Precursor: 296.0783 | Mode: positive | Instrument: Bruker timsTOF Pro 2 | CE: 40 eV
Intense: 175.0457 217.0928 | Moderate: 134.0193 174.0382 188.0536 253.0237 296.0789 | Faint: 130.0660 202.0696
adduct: [M+H]+
neutral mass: 295.0701
formula: C14H17NO2S2
fragments: 217.0928 C13H15NS+, 188.0536 C11H10NS+, 175.0457 C10H9NS+
smiles: O=S(C)(=O)c1ccc(-c2csc(CCCC)n2)cc1
name: 2-butyl-4-(4-methanesulfonylphenyl)-1,3-thiazole
